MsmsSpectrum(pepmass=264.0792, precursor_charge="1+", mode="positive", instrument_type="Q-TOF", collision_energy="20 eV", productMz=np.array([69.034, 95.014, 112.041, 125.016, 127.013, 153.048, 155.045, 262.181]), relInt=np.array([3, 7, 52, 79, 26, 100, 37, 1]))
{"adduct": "[M+H]+", "formula": "C14H14ClNO2", "smiles": "CCC(NC(=O)c1ccoc1)c1ccc(Cl)cc1"}
